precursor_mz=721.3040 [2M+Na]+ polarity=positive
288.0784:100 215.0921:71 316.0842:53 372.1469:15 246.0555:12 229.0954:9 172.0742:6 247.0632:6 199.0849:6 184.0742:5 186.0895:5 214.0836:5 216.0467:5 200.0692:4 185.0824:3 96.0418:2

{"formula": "C16H23N5O2S", "fragments": "316.0842 C12H15N5NaO2S+, 247.0632 C9H12N4NaOS+, 186.0895 C10H13NNaO+, 184.0742 C10H11NNaO+", "smiles": "C(Sc1nnnn1C(C)(C)C)C(=O)N(C)Cc1ccccc1OC", "instrument": "Bruker timsTOF Pro 2", "collision_energy": "60 eV", "ccs": "264.5"}
